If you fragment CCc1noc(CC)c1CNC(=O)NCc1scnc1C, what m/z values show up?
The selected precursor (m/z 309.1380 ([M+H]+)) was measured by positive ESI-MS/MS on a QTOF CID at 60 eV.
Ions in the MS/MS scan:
HIGH (over 30%) | 112.0226,113.0302,155.0280
MID (5 to 30%) | 85.0117,86.0072,100.0228
LOW (up to 5%) | 70.9960,80.0508,82.0667,95.0611,102.0379,127.0333
CCS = 169.5
